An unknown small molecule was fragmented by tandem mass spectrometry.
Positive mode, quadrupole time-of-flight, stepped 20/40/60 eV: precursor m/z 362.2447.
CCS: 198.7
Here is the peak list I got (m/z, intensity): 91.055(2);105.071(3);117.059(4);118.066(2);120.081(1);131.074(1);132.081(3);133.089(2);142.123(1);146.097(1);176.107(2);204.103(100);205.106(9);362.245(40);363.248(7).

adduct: [M+H]+
formula: C20H31N3O3
rdbe: 7
smiles: c1(C)cc(C(=O)NC2CCN(CCOC)CC2)ccc1N1CCOCC1
